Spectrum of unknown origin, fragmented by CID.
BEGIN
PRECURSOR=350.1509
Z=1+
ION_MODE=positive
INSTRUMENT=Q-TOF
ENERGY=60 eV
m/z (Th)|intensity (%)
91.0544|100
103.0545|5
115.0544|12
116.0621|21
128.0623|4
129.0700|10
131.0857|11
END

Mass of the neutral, [M+H]+ basis: 350.1509 - 1.0073 = 349.1436 Da
Elemental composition C20H19N3O3 (+2.8 ppm, RDBE 13), picked from 64 formulas within 10 ppm.
Key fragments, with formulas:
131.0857 C10H11+, loss of C10H9N3O3
129.0700 C10H9+, loss of C10H11N3O3
128.0623 C10H8+, loss of C10H12N3O3
116.0621 C9H8+, loss of C11H12N3O3
115.0544 C9H7+, loss of C11H13N3O3
103.0545 C8H7+, loss of C12H13N3O3
91.0544 C7H7+, loss of C13H13N3O3; benzyl/tropylium
Fragmentation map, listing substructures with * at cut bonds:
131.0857 *C(c1ccccc1)C1CC1
129.0700 *C(c1ccccc1)C1CC1
91.0544 *C(*)c1ccccc1
What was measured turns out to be O=C(COc1ccccc1-c1nnco1)NC(c1ccccc1)C1CC1, i.e. C20H19N3O3.
